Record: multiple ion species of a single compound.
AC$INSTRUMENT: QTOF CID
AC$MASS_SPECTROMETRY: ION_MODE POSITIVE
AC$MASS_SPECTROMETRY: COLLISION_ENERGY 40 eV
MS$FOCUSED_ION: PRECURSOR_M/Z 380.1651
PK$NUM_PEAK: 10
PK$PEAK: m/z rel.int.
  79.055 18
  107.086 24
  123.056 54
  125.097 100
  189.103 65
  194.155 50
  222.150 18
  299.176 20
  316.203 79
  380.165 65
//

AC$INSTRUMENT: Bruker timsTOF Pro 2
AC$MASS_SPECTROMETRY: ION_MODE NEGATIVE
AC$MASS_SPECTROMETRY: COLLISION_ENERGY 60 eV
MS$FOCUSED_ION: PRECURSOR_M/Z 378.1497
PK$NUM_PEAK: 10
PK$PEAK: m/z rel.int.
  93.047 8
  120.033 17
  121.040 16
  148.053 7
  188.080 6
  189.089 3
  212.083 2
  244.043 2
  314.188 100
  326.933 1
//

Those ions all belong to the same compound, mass 379.1578 from 380.1651 as [M+H]+; 379.1570 from 378.1497 as [M-H]-.
Formula: C18H25N3O4S
Fragments: from the [M-H]- precursor, 121.040 C6H5N2O-; 120.033 C6H4N2O-; 93.047 C5H5N2-
Smiles: CC1(C)CN(C(=O)c2ccc(S(N)(=O)=O)nc2)CC2(CC3CCC2C3)O1
